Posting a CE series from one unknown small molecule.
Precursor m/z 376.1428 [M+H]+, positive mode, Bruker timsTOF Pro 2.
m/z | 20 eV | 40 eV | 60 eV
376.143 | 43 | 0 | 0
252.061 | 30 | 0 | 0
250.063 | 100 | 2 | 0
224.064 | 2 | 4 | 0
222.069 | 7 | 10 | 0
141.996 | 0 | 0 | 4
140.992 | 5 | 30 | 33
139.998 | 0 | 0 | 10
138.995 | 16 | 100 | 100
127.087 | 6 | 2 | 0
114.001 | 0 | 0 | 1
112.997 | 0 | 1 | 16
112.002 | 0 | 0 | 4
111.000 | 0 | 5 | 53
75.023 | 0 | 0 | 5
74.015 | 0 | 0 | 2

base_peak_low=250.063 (C13H13ClNO2+); base_peak_high=138.995 (C7H4ClO+)
Q: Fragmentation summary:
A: 250.063 C13H13ClNO2+, 222.069 C12H13ClNO+, 138.995 C7H4ClO+, 111.000 C6H4Cl+
Q: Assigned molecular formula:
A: C19H22ClN3O3
Q: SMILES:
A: Cc1cc(CN(C)C(=O)C2CCCN(C(=O)c3ccc(Cl)cc3)C2)no1
Q: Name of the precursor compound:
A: 1-(4-chlorobenzoyl)-N-methyl-N-[(5-methyl-1,2-oxazol-3-yl)methyl]piperidine-3-carboxamide
